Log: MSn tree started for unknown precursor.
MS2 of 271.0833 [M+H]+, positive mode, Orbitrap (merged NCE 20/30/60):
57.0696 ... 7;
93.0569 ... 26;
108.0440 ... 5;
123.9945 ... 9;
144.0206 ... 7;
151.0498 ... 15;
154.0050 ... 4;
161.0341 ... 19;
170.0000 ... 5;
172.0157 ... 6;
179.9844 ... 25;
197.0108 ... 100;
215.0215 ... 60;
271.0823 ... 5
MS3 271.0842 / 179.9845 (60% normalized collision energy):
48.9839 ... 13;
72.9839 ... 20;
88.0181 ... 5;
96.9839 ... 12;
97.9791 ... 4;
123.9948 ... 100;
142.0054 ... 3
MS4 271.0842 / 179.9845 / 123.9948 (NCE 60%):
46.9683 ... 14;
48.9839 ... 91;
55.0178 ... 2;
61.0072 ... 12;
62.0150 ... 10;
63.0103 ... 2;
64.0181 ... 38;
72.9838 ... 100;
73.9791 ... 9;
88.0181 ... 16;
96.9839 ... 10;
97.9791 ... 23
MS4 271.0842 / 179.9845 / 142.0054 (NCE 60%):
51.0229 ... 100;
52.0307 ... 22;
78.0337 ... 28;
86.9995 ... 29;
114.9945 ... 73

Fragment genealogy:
C12H16ClN2O3+, minus C4H13NO gives C8H3ClNO2+, minus C2O2 gives C6H3ClN+
Which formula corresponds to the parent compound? C12H15ClN2O3
Compound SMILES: CC(C)(C)NC(=O)Nc1cc(C(=O)O)ccc1Cl
Compound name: 3-[(tert-butylcarbamoyl)amino]-4-chlorobenzoic acid
